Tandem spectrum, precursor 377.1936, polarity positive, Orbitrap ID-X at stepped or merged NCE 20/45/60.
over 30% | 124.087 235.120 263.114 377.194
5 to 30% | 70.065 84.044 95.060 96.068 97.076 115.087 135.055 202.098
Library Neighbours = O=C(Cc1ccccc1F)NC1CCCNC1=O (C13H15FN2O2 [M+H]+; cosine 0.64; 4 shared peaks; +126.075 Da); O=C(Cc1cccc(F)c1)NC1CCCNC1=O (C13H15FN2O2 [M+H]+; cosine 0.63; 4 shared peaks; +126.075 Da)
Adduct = [M+H]+
Formula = C17H24N6O4
Precursor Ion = C17H25N6O4+
Fragments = 263.114 C12H15N4O3+; 235.120 C11H15N4O2+; 135.055 C7H7N2O+; 124.087 C6H10N3+; 97.076 C5H9N2+; 96.068 C5H8N2+; 84.044 C4H6NO+; 70.065 C4H8N+
Diagnostic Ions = 70.065 = pyrrolinium (proline/pyrrolidine immonium)
Rdbe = 9
Groups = amide, lactam, pyrrolidine, imidazole
Smiles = Cn1cncc1CC(NC(=O)C1CCC(=O)N1)C(=O)N1CCCC1C(N)=O
